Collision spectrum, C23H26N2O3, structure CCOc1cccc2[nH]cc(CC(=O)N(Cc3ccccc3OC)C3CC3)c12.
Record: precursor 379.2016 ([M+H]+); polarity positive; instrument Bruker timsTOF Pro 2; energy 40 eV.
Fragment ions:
<peaks>
91.0545  0.56 "C7H7+"
93.0700  0.12 "C7H9+"
121.0651  1.00 "C8H9O+"
131.0729  0.02 "C9H9N+"
146.0967  0.07 "C10H12N+"
174.0917  0.20 "C11H12NO+"
188.1074  0.02 "C12H14NO+"
294.1483  0.04
</peaks>
Collision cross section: 186.5
